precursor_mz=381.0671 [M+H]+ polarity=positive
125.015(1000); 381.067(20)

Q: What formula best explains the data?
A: C17H17ClN2O4S
Q: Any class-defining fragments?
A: 125.015 = chlorobenzyl
Q: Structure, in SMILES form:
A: O=C(Nc1ccc(=O)n(Cc2ccccc2Cl)c1)C1CCS(=O)(=O)C1
Q: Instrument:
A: Orbitrap ID-X
Q: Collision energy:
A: NCE 30
